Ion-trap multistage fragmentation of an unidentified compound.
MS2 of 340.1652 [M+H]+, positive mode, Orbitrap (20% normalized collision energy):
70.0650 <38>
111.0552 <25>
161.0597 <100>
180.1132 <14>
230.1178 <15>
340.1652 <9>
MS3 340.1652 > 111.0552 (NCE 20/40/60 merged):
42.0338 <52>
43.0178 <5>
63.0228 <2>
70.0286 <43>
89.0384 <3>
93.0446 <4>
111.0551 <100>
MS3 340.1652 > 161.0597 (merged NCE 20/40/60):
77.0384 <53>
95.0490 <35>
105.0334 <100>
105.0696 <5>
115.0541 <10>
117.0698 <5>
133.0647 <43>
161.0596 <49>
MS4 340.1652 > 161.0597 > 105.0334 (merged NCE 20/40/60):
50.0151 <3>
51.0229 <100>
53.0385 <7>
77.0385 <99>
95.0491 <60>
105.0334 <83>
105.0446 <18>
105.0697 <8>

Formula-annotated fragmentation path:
C19H22N3O3+ -(C14H15NO2)-> C5H7N2O+
C19H22N3O3+ -(C9H13N3O)-> C10H9O2+ -(C3H4O)-> C7H5O+
What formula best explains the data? C19H21N3O3. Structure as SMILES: Cc1nccc(OC2CCN(C(=O)CCC(=O)c3ccccc3)C2)n1.
